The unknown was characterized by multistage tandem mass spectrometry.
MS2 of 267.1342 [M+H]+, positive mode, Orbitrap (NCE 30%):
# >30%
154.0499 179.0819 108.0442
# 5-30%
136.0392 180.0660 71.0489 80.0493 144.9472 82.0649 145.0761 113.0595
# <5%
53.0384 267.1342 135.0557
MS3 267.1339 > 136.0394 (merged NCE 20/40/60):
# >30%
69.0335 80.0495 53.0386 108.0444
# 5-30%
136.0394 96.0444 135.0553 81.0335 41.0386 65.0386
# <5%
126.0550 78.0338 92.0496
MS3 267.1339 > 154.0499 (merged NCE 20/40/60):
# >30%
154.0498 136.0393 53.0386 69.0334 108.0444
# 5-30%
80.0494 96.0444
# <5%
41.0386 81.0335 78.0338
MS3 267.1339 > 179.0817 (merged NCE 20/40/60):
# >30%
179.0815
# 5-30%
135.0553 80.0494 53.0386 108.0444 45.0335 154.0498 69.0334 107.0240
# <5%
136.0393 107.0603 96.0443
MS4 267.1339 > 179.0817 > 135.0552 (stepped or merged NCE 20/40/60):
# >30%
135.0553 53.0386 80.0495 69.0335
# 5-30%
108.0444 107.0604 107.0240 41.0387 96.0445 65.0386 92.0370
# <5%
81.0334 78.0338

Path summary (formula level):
C13H19N2O4+ -(C6H13NO2)-> C7H6NO2+
C13H19N2O4+ -(C4H8O2)-> C9H11N2O2+ -(C2H4O)-> C7H7N2O+
{"formula": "C13H18N2O4", "smiles": "COCC1CN(C(=O)c2ncoc2C2CC2)CCO1"}
